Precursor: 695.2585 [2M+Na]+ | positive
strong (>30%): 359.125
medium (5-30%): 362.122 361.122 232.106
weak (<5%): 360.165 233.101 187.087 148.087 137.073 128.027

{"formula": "C16H21ClN4O2", "precursor_ion": "C32H42Cl2N8NaO4+", "fragments": "359.125 C16H21ClN4NaO2+; 232.106 C10H15N3NaO2+; 128.027 C6H7ClN+", "name": "(2R,3R)-N-[(4-chloro-1-methyl-1H-pyrrol-2-yl)methyl]-2-(1H-imidazol-2-yl)-N-methyloxane-3-carboxamide", "smiles": "CN(Cc1cc(Cl)cn1C)C(=O)C1CCCOC1c1ncc[nH]1", "instrument": "Bruker timsTOF Pro 2", "collision_energy": "60 eV", "ccs": "238.9"}
